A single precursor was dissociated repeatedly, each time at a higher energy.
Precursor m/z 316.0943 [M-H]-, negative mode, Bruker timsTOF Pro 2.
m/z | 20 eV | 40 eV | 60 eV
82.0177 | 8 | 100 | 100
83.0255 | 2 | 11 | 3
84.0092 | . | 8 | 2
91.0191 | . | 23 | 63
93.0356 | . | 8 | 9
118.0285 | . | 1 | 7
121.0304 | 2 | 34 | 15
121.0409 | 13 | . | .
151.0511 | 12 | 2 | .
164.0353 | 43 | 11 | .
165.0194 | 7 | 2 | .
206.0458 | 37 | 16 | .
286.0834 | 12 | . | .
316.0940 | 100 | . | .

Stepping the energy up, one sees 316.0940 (C15H14N3O5-) lose its lead to 82.0177 (C3H2N2O-).
Q: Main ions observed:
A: 286.0834 C14H12N3O4-, 206.0458 C10H8NO4-, 164.0353 C8H6NO3-, 151.0511 C7H7N2O2-, 121.0409 C6H5N2O-, 121.0304 C7H5O2-, 91.0191 C6H3O-, 83.0255 C3H3N2O-
Q: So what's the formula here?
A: C15H15N3O5
Q: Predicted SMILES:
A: O=C(NC1COCC1Oc1cn[nH]c1)c1ccc2c(c1)OCO2
